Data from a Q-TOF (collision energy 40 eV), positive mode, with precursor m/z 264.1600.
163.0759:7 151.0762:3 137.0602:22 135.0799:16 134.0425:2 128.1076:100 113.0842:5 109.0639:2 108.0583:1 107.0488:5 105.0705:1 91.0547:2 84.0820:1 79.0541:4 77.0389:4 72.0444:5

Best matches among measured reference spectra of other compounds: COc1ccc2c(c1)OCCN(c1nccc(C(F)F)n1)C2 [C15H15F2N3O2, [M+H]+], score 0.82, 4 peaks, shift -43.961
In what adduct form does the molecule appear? [M+H]+
Neutral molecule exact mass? 263.1521
Best-fit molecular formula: C15H21NO3
Which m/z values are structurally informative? 107.0488 = hydroxybenzyl; 77.0389 = phenyl
Suggested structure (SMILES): COc1ccc2c(c1)OCCN(C(=O)C(C)(C)C)C2
